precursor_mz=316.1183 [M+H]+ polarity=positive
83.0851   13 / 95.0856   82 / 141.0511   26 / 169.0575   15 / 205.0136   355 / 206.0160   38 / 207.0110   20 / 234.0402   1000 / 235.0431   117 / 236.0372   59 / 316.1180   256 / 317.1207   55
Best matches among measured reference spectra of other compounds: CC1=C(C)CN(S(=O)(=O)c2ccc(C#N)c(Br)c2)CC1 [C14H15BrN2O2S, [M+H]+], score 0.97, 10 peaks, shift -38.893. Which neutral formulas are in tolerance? C18H21NS2 (-1.6 ppm), C15H19F2NO2S (+1.8 ppm), C12H20F3NO3S (-1.8 ppm), C12H18ClF4N3 (-4.8 ppm), C10H22NO8P (+8.6 ppm); 47 CHNOPSFCl formulas within 10 ppm. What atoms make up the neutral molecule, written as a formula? C15H19F2NO2S. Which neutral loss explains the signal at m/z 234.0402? C6H10. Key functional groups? sulfonamide; benzene ring; pyrrolidine. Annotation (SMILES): CC(F)(F)c1ccc(S(=O)(=O)N2CCC3CCCC32)cc1. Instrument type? Bruker timsTOF Pro 2. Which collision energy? 20 eV. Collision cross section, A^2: 167.4.
